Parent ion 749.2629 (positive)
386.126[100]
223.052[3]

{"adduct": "[2M+Na]+", "formula": "C16H21N5O3S", "instrument": "Bruker timsTOF Pro 2", "collision_energy": "stepped 20/40/60 eV", "ccs": "249.6"}
